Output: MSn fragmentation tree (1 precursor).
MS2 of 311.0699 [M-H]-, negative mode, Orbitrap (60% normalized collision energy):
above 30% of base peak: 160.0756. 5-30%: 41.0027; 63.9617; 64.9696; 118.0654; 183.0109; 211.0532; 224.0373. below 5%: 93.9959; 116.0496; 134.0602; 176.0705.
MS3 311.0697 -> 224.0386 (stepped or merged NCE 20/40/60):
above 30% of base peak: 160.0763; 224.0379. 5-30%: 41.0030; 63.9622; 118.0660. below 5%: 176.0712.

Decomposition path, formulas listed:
C13H15N2O5S- -(C3H5NO2)-> C10H10NO3S-
Molecular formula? C13H16N2O5S
What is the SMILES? CC(=O)N1CCc2ccc(S(=O)(=O)N(C)CC(=O)O)cc21
